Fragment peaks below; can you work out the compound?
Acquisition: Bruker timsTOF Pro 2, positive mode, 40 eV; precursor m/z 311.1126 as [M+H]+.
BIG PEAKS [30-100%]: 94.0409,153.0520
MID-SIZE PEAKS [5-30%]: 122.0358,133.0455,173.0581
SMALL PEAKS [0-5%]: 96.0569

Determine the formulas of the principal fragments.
173.0581 C9H8F3+; 122.0358 C5H4N3O+
Proposed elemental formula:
C14H13F3N4O
Top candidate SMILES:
Nc1nccnc1C(=O)NCCc1ccc(C(F)(F)F)cc1
